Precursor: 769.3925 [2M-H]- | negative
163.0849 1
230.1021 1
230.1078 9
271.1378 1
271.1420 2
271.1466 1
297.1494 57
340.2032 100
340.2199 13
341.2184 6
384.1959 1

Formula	C21H27N3O4
Precursor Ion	C42H53N6O8-
Groups	carboxylic acid, methoxy, tertiary amine, benzene ring, pyrrolidine
Smiles	COc1cccc(C(C(=O)O)N2CC3CCCC3(c3nc(C(C)C)no3)C2)c1
Instrument	Bruker timsTOF Pro 2
Collision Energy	40 eV
Ccs	286.5
